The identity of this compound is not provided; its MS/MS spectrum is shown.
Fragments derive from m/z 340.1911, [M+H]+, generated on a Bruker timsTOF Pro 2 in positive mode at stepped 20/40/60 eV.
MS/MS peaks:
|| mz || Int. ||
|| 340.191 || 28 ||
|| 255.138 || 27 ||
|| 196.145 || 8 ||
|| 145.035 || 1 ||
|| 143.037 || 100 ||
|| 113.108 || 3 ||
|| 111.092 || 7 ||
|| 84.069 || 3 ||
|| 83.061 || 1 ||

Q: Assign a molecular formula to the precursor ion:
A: C16H27ClN5O+
Q: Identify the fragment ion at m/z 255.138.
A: C12H20ClN4+
Q: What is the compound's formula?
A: C16H26ClN5O
Q: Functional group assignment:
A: amide; tertiary amine; piperazine; pyrazole; aryl chloride
Q: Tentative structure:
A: Cc1nn(C)c(CN2CCN(C(C)C(=O)NC3CC3)CC2)c1Cl
